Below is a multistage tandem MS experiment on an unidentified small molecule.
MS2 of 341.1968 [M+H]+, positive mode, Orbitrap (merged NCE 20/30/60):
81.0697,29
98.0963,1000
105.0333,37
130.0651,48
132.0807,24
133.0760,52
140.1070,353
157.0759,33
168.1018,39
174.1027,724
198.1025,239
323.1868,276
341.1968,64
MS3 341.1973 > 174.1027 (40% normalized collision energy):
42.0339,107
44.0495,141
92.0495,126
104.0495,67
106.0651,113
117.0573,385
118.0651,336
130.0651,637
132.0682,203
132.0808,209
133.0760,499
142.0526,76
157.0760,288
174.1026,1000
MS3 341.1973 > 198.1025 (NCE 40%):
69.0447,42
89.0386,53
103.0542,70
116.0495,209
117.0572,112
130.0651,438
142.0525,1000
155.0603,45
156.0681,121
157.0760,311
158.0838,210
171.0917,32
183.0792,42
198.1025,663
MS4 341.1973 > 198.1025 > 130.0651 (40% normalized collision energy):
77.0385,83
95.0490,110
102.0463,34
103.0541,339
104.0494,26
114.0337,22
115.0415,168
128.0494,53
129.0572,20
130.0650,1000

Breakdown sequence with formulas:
C19H25N4O2+ -(C9H13NO2)-> C10H12N3+
C19H25N4O2+ -(C7H13NO2)-> C12H12N3+ -(C3H4N2)-> C9H8N+
Q: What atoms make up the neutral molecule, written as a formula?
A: C19H24N4O2
Q: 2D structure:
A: CC(=O)NC1(C(=O)Nc2cc(C)n(-c3ccccc3)n2)CCCCC1
